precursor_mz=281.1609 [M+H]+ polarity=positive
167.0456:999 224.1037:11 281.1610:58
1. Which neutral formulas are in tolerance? C13H20N4O3 (+0.3 ppm), C8H21ClN8O (+3.4 ppm), C12H25ClN2O3 (-6.2 ppm), C13H20F4N2 (-9.4 ppm); 14 CHNOPSFCl formulas within 10 ppm
2. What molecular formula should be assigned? C13H20N4O3
3. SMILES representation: COc1ncnc(OC)c1C(=O)N1CC(C)NC(C)C1
4. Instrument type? Bruker timsTOF Pro 2
5. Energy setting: stepped 20/40/60 eV
6. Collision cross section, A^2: 162.7
